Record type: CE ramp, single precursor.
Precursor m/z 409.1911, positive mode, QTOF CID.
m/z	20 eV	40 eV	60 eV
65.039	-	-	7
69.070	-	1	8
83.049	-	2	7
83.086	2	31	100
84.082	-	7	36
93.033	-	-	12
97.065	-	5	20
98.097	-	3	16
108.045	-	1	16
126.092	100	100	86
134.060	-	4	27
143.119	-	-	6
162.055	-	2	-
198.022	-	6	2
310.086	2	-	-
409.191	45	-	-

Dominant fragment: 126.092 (C7H12NO+) at low energy, 83.086 (C6H11+) at high energy.
Adduct	[M+H]+
Fragments	134.060 C8H8NO+, 126.092 C7H12NO+, 108.045 C6H6NO+, 98.097 C6H12N+, 97.065 C6H9O+, 93.033 C6H5O+, 84.082 C5H10N+, 83.086 C6H11+
Formula	C19H28N4O4S
Smiles	CC(=O)Nc1ccc(S(=O)(=O)N2CCN(C(=O)N3CCC(C)CC3)CC2)cc1
